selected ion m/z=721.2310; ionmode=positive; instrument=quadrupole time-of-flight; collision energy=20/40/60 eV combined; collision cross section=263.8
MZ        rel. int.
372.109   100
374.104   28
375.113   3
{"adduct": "[2M+Na]+", "formula": "C17H20ClN3O3", "precursor_ion": "C34H40Cl2N6NaO6+"}
